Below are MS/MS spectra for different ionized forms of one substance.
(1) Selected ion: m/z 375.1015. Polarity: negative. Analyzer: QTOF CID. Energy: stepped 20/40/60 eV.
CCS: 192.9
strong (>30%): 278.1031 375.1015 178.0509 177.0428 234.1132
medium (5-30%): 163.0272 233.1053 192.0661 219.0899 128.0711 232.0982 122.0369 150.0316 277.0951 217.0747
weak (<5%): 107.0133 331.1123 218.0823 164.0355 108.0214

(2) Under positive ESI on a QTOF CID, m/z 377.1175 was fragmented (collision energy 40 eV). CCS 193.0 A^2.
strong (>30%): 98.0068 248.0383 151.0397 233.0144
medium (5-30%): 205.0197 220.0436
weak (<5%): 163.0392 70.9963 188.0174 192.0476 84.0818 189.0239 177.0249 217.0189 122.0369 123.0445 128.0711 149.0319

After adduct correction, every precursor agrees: 376.1088 from 375.1015 as [M-H]-, 376.1102 from 377.1175 as [M+H]+.
Empirical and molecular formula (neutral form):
C18H20N2O5S
Peak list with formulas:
from the [M-H]- precursor, 278.1031 C14H16NO5-, 234.1132 C13H16NO3-, 178.0509 C9H8NO3-, 177.0428 C9H7NO3-, 163.0272 C8H5NO3-
Can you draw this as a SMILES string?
C1CC(C(=O)O)CN(C(=O)c2ccc(OCc3cscn3)c(OC)c2)C1
Assigned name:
1-{3-methoxy-4-[(1,3-thiazol-4-yl)methoxy]benzoyl}piperidine-3-carboxylic acid
